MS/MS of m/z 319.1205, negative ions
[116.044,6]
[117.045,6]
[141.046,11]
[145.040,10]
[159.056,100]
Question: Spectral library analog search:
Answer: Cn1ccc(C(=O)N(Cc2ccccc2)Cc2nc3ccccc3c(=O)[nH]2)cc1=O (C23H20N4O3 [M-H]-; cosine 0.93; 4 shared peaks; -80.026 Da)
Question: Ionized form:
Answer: [M-H]-
Question: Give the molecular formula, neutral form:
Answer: C18H16N4O2
Question: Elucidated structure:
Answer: O=C(NC1c2ccccc2CC1O)c1ccccc1-n1ccnn1
Question: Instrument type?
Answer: Bruker timsTOF Pro 2
Question: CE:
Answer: 60 eV
Question: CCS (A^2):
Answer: 173.8
